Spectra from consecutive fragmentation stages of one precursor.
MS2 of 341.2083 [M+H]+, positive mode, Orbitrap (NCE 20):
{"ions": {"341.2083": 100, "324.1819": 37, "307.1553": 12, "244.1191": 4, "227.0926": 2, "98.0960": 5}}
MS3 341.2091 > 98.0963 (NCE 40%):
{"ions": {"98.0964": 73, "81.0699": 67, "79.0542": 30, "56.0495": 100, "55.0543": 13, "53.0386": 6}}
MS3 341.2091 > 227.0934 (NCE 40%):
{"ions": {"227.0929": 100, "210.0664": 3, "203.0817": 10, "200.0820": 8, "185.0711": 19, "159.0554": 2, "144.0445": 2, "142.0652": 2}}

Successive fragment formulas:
C18H25N6O+ -(C12H13N5O)-> C6H12N+
C18H25N6O+ -(C6H14N2)-> C12H11N4O+
{"formula": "C18H24N6O", "class": "Organoheterocyclic compounds > Diazines > Pyrimidines and pyrimidine derivatives", "smiles": "Cc1cccc(Nc2nc(NC3CCCCC3N)ncc2C(N)=O)c1"}
